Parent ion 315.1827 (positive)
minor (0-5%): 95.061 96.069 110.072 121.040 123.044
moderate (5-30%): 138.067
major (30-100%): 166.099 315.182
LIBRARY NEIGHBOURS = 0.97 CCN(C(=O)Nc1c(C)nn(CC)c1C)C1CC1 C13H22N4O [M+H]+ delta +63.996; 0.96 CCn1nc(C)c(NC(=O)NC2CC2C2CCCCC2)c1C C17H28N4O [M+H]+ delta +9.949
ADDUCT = [M+H]+
FORMULA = C17H22N4O2
SMILES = CCc1ccccc1NC(=O)C(=O)Nc1c(C)nn(CC)c1C
INSTRUMENT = Bruker timsTOF Pro 2
COLLISION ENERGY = stepped 20/40/60 eV
CCS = 186.9
